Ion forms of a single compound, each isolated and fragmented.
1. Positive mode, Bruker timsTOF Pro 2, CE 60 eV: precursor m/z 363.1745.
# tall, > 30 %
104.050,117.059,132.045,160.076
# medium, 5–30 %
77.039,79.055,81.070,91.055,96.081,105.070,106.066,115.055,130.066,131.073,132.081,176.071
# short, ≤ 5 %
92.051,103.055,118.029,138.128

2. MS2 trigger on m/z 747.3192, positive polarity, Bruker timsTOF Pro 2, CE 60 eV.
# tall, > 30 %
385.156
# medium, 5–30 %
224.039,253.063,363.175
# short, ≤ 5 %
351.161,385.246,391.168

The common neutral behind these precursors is 362.1672 from 363.1745 as [M+H]+, 362.1650 from 747.3192 as [2M+Na]+.
Q: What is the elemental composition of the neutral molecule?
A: C19H26N2O3S
Q: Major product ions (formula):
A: from the [M+H]+ precursor, 160.076 C10H10NO+, 132.045 C8H6NO+, 117.059 C8H7N+, 104.050 C7H6N+, 96.081 C6H10N+
Q: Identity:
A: 1-[4-(decahydroquinoline-1-sulfonyl)phenyl]pyrrolidin-2-one
Q: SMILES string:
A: O=C1CCCN1c1ccc(S(=O)(=O)N2CCCC3CCCCC32)cc1
